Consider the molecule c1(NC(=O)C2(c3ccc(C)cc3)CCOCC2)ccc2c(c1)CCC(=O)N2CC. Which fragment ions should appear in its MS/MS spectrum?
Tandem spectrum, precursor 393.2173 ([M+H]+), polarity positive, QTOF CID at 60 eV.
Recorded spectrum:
| m/z (Th) | RelativeIntensity | Ion |
| :--- | :--- | :--- |
| 91.0551 | 21 | C7H7+ |
| 105.0708 | 72 | C8H9+ |
| 115.0549 | 20 | C9H7+ |
| 117.0706 | 100 | C9H9+ |
| 119.0864 | 51 | C9H11+ |
| 130.0780 | 14 | C10H10+ |
| 131.0867 | 43 | C10H11+ |
| 133.0769 | 34 | C8H9N2+ |
| 142.0788 | 20 | C11H10+ |
| 143.0859 | 11 | C11H11+ |
| 145.1020 | 59 | C11H13+ |
| 157.1020 | 14 | C12H13+ |
| 161.0718 | 83 | C9H9N2O+ |
| 162.0795 | 67 | C9H10N2O+ |
| 189.0665 | 15 | C10H9N2O2+ |
| 190.1112 | 32 | C11H14N2O+ |
Ion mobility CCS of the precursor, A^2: 209.8
